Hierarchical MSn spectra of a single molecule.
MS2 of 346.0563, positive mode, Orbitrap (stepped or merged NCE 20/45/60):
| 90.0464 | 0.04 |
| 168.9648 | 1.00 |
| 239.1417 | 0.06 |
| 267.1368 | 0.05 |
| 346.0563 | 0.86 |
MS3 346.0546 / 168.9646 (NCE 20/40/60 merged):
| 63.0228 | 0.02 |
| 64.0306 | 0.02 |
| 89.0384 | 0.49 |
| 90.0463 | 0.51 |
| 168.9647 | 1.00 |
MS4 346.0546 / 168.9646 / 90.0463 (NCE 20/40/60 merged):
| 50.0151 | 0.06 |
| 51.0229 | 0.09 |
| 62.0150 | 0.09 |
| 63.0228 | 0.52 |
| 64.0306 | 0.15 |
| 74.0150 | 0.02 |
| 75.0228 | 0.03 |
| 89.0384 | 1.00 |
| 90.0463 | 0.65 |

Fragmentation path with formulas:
C16H17BrN3O+, minus C9H11N3O gives C7H6Br+, minus Br gives C7H6+
ADDUCT	[M+H]+
FORMULA	C16H16BrN3O
SMILES	Cc1nc(C)c2c(n1)N(Cc1ccc(Br)cc1)C(=O)CC2
